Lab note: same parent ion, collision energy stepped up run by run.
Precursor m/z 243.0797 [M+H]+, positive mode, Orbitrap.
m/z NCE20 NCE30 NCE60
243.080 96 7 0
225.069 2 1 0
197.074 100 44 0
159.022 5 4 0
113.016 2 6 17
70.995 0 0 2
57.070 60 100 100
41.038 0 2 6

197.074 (C9H13N2OS+) dominates at low energy and 57.070 (C4H9+) at high energy.
- Top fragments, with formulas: 197.074 C9H13N2OS+; 113.016 C4H5N2S+; 57.070 C4H9+
- Suggest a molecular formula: C10H14N2O3S
- Structure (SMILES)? CC(C)(C)C(=O)Nc1nc(CC(=O)O)cs1
